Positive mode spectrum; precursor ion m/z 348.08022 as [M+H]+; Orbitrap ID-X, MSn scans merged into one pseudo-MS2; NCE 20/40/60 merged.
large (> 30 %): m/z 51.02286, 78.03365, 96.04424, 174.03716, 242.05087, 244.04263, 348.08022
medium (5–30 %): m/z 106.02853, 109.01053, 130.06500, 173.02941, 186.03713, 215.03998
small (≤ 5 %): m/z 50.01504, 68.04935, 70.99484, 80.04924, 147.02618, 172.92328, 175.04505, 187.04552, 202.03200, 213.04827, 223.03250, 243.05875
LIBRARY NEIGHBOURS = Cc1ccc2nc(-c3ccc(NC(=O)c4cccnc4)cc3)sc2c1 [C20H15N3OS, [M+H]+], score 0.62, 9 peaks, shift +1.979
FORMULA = C19H13N3O2S
FRAGMENTS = 242.05087 C13H10N2OS+; 106.02853 C6H4NO+; 78.03365 C5H4N+
SMILES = c1(O)cc(NC(=O)c2cccnc2)ccc1-c1nc2ccccc2s1
